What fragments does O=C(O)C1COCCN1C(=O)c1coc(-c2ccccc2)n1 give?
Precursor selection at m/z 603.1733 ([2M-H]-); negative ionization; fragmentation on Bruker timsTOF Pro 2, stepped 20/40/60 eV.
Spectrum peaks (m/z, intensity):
M/Z	Rel. Int.	ion
301.083	1.00	C15H13N2O5-
188.034	0.19
257.094	0.13	C14H13N2O3-
144.047	0.05	C9H6NO-
